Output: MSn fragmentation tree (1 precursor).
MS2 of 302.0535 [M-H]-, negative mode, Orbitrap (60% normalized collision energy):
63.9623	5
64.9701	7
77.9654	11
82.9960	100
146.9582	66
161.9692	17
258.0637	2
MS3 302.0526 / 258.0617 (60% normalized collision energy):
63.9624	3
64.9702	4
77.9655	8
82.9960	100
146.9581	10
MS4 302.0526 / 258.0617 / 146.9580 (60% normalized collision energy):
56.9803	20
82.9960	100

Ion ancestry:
C12H16NO4S2-, minus CO2 gives C11H16NO2S2-, minus C7H13N gives C4H3O2S2-
- Candidate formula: C12H17NO4S2
- Canonical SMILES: CC(C)C1(C(=O)O)CCN(S(=O)(=O)c2cccs2)C1
- Identified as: 3-(propan-2-yl)-1-(thiophene-2-sulfonyl)pyrrolidine-3-carboxylic acid
